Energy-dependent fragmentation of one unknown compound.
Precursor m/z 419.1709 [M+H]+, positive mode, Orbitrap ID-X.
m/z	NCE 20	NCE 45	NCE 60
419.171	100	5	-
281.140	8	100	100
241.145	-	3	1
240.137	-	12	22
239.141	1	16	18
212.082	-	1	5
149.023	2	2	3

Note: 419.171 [C23H23N4O4+] is the top peak at low CE, replaced by 281.140 [C16H17N4O+] once the energy is high.
Note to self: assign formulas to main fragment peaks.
281.140 C16H17N4O+
Deduce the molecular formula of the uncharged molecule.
C23H22N4O4
Structure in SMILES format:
O=C(COc1ccc2c(c1)OCO2)Nc1ccc(-c2ccc(N3CCCC3)nn2)cc1
